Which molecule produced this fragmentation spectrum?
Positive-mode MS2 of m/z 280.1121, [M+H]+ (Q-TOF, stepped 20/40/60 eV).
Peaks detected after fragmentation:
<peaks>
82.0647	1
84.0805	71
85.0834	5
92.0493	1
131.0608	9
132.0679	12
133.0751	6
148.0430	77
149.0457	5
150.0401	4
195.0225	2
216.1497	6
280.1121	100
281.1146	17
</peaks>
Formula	C13H17N3O2S
Smiles	c1ccc2c(c1)nc(C)n2S(=O)(=O)N1CCCCC1
